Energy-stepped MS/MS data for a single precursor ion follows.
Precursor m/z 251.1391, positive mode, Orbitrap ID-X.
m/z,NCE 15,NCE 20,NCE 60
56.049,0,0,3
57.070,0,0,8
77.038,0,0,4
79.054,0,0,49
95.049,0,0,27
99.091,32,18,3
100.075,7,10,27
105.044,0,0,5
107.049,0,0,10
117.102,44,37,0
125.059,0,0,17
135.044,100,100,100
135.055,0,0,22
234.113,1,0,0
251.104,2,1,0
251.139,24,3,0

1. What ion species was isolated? [M+H]+
2. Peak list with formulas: 135.044 C8H7O2+; 117.102 C5H13N2O+; 107.049 C7H7O+; 100.075 C5H10NO+; 99.091 C5H11N2+; 95.049 C6H7O+; 79.054 C6H7+
3. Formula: C13H18N2O3
4. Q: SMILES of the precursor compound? Cc1cc(C(=O)NCCCCC(N)=O)ccc1O
